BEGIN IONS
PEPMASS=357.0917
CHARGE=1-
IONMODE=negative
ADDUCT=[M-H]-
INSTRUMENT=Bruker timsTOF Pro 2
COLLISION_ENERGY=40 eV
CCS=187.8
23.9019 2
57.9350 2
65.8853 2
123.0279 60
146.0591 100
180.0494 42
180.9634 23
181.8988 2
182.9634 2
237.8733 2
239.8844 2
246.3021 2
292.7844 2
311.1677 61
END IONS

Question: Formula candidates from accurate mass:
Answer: C18H18N2O4S (+0.7 ppm), C19H14N6S (-3.0 ppm), C8H17ClF2N10S (-7.0 ppm), C15H28Cl2OS2 (+8.7 ppm), C12H16FN6O4P (+9.8 ppm); 115 CHNOPSFCl formulas within 10 ppm
Question: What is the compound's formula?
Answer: C18H18N2O4S
Question: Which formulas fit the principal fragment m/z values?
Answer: 180.0494 C9H10NOS-, 123.0279 C7H7S-
Question: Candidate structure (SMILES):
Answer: CN1C(=O)CC(C(=O)NCc2cccc(C(=O)O)c2)C1c1cccs1
